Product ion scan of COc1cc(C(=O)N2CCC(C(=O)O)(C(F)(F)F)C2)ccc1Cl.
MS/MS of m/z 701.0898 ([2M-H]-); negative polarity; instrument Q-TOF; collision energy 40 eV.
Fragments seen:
> 30 %: 306.051
5–30 %: 184.018, 266.039
≤ 5 %: 98.040
